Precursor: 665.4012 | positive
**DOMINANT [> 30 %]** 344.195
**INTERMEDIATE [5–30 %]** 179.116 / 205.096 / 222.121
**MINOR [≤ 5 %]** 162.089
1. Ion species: [2M+Na]+
2. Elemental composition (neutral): C17H27N3O3
3. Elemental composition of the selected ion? C34H54N6NaO6+
4. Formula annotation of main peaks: 344.195 C17H27N3NaO3+, 222.121 C9H17N3NaO2+, 205.096 C9H14N2NaO2+, 179.116 C8H16N2NaO+
5. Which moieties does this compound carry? amide, urea, furan
6. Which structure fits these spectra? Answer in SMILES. Cc1cc(C(C)NC(=O)NCCC(=O)NC2CCCC2)c(C)o1
7. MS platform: Bruker timsTOF Pro 2
8. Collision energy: 60 eV
9. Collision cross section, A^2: 266.0
